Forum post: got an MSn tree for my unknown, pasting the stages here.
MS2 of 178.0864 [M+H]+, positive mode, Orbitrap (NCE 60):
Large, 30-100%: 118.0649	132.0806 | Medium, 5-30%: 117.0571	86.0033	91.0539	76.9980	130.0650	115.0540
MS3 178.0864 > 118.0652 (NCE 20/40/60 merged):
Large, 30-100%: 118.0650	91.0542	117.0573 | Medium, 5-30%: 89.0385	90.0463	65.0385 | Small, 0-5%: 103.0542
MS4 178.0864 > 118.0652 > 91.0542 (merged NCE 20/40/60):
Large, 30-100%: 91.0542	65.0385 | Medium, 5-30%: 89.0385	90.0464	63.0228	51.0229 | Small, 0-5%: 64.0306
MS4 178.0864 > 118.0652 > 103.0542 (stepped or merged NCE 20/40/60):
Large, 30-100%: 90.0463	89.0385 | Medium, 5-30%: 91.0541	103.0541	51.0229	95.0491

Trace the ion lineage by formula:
C10H12NO2+ -(C2H4O2)-> C8H8N+ -(CHN)-> C7H7+
C10H12NO2+ -(C2H4O2)-> C8H8N+ -(HN)-> C8H7+
- Formula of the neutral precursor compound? C10H11NO2
- SMILES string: c1(C2CC2C(=O)O)cnccc1C
